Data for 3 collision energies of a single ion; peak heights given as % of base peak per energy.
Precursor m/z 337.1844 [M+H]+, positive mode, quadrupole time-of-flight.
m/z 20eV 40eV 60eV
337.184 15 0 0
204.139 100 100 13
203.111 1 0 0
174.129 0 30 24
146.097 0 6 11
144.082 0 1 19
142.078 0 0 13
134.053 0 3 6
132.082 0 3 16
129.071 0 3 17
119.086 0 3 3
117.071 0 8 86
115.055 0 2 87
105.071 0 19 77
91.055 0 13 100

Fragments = 204.139 C13H18NO+
Formula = C17H22F2N4O
Name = 4-{[1-(2,2-difluoroethyl)-1H-1,2,4-triazol-5-yl]methyl}-3,5-dimethyl-2-phenylmorpholine
Smiles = CC1COC(c2ccccc2)C(C)N1Cc1ncnn1CC(F)F
